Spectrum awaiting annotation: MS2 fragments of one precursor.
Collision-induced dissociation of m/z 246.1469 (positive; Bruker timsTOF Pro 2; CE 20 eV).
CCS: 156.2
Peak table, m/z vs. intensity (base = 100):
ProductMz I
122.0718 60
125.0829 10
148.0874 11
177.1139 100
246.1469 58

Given [M+H]+, one obtains M = 246.1469 - 1.0073 = 245.1396 Da.
Against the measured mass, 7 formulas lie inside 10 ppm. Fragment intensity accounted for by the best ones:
C8H16FN7O -1.7 ppm, 94%
C13H18F3N +2.0 ppm, 0%
C11H15N7 +3.0 ppm, 100%
C10H20ClN5 -4.5 ppm, 6%
C15H19NO2 -8.0 ppm, 0%
C11H15N7 explains the most fragment signal, so it is taken as the formula (+3.0 ppm, 8 rings plus double bonds).
Key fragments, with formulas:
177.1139 C9H13N4+, loss of C2H3N3
148.0874 C8H10N3+, loss of C3H6N4
125.0829 C5H9N4+, loss of C6H7N3
122.0718 C6H8N3+, loss of C5H8N4
Record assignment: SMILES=c1cnc(N2CCN(Cc3nc[nH]n3)CC2)nc1; formula=C11H15N7
